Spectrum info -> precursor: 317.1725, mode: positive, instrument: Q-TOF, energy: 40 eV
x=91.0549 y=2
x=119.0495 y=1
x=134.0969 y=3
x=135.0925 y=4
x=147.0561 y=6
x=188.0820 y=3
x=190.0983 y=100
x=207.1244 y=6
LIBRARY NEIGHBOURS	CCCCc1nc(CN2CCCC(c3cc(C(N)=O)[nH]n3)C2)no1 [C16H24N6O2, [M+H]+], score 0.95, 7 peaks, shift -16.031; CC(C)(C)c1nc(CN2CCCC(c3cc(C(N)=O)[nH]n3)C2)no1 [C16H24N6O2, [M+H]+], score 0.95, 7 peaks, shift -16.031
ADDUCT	[M+H]+
FORMULA	C15H20N6O2
FRAGMENTS	207.1244 C10H15N4O+, 190.0983 C10H12N3O+, 147.0561 C8H7N2O+
RDBE	9
SMILES	NC(=O)c1cc(C2CCCN(Cc3noc(C4CC4)n3)C2)n[nH]1
